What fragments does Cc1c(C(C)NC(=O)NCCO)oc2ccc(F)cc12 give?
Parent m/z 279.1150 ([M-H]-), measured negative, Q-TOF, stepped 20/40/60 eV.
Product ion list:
tall (over 30%):
141.0669 151.0564 [C9H8FO-] 192.0829 [C11H11FNO-]
medium (5 to 30%):
111.0246 123.0541 123.0586 137.0398 [C11H5-] 218.0639 [C12H9FNO2-] 279.1197 [C14H16FN2O3-]
short (up to 5%):
95.0257 142.0641 149.0418 [C9H6FO-] 176.0528 [C10H7FNO-] 218.0731
Ion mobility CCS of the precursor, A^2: 160.0
